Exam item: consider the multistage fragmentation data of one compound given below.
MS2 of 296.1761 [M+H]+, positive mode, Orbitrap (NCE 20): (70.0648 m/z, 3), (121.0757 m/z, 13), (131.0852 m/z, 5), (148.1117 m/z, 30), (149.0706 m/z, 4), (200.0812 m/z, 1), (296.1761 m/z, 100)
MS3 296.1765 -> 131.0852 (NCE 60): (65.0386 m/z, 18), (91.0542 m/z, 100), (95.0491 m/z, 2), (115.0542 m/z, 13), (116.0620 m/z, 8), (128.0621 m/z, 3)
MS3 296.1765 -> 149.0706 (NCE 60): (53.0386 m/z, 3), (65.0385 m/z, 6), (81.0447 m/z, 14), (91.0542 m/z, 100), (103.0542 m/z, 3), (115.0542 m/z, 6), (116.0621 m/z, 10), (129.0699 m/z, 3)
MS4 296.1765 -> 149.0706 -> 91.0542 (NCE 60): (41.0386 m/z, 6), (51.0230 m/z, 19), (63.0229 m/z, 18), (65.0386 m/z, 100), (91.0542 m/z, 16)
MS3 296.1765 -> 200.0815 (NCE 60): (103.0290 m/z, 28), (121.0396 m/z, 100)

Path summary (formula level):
C18H22N3O+ -(C8H11N3O)-> C10H11+
C18H22N3O+ -(C10H13N)-> C8H9N2O+ -(CH2N2O)-> C7H7+
Assigned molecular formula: C18H21N3O
Report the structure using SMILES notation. O=C(C1CCc2[nH]ncc2C1)N1CCCC1c1ccccc1
